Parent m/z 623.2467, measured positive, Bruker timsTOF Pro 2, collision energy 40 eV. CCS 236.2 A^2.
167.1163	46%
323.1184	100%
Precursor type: [2M+Na]+. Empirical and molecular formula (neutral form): C14H18F2N2O3. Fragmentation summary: 167.1163 C7H16N2NaO+. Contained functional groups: amide, phenol, benzene ring, aryl fluoride. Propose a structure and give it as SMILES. CC(C)NC(=O)CC(C)NC(=O)c1c(O)cc(F)cc1F.
